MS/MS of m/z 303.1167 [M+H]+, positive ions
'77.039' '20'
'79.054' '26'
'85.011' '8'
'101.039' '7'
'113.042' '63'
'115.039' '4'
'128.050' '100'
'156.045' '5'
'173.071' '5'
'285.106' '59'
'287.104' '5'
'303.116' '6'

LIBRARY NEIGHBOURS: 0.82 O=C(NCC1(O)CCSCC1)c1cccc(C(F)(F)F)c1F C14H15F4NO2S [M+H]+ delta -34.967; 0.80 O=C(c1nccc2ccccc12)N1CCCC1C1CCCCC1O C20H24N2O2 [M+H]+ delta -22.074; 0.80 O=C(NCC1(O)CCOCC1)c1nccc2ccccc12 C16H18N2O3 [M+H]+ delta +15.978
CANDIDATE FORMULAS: C9H18N8S2 (-0.5 ppm), C16H18N2O2S (+1.7 ppm), C11H13F3N6O (-2.9 ppm); 49 CHNOPSFCl formulas within 10 ppm
FORMULA: C16H18N2O2S
FRAGMENTS: 285.106 C16H17N2OS+; 173.071 C10H9N2O+; 156.045 C10H6NO+; 128.050 C9H6N+; 113.042 C6H9S+; 85.011 C4H5S+; 79.054 C6H7+; 77.039 C6H5+
RDBE: 9
SMILES: O=C(NCC1(O)CCSCC1)c1ccc2ccccc2n1
INSTRUMENT: Bruker timsTOF Pro 2
COLLISION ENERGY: stepped 20/40/60 eV
CCS: 175.0
